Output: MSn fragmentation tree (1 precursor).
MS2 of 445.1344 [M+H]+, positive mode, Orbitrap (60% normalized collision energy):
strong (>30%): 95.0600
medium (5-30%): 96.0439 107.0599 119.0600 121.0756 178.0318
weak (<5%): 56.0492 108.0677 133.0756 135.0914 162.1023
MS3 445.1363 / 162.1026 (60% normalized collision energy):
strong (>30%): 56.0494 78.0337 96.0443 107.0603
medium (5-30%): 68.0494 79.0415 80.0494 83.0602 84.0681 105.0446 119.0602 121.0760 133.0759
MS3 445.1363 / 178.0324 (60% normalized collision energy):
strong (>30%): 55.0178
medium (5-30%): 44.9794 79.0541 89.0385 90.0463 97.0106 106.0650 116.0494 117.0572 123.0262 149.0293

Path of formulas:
C21H25N4O3S2+, minus C12H13NO3S2 gives C9H12N3+
C21H25N4O3S2+, minus C12H17N3O2S gives C9H8NOS+
What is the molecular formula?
C21H24N4O3S2
Which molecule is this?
1-{[5-(2-CYCLOPENTYL-1,3-OXAZOL-5-YL)THIOPHEN-2-YL]SULFONYL}-4-(PYRIDIN-2-YL)PIPERAZINE
Structure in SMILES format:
O=S(=O)(c1ccc(-c2cnc(C3CCCC3)o2)s1)N1CCN(c2ccccn2)CC1
